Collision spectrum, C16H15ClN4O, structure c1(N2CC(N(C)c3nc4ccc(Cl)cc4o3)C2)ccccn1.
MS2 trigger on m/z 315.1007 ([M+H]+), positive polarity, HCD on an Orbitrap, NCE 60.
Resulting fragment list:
133.076 : 100%, 96.044 : 15%, 132.068 : 9%, 134.060 : 6%, 106.065 : 4%, 131.060 : 4%
116.049 : 4%, 107.060 : 3%, 70.065 : 3%, 117.057 : 3%, 221.047 : 2%, 78.033 : 2%
118.052 : 2%, 110.060 : 2%
